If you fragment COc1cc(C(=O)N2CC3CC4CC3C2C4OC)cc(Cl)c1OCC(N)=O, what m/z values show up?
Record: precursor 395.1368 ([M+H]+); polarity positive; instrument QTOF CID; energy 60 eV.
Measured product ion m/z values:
#1 [185.0012,1.00] = C8H6ClO3+
#2 [184.0167,0.05] = C8H7ClNO2+
#3 [157.0063,0.16] = C7H6ClO2+
#4 [141.9823,0.03]
#5 [129.0109,0.05] = C6H6ClO+
Ion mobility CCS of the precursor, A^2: 190.9
